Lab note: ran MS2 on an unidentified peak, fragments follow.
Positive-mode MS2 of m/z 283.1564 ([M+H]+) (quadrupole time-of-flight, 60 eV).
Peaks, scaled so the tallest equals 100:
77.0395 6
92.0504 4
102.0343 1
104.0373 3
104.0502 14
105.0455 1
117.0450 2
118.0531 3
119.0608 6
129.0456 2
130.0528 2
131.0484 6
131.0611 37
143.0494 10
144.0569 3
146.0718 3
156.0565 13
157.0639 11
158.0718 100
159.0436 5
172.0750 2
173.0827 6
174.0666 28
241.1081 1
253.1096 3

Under [M+H]+, neutral M equals 283.1564 - 1.0073 = 282.1491 Da.
20 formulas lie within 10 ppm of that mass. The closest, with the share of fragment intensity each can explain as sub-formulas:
C13H19FN4O2 -0.3 ppm, 34%
C16H18N4O +3.8 ppm, 99%
C8H22N6O3S +6.1 ppm, 64%
C13H22N4OS -8.2 ppm, 33%
C9H15FN10 +9.2 ppm, 79%
Given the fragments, C16H18N4O is the most plausible formula (+3.8 ppm; RDBE 10).
Observed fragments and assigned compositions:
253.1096 C14H13N4O+, loss of C2H6
173.0827 C9H9N4+, loss of C7H10O
131.0611 C8H7N2+, loss of C8H12N2O
119.0608 C7H7N2+, loss of C9H12N2O
118.0531 C7H6N2+, loss of C9H13N2O
77.0395 C6H5+, loss of C10H14N4O; phenyl
Output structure Cc1cc(-c2noc(C(C)(C)C3CC3)n2)cc2nc[nH]c12, formula C16H18N4O.
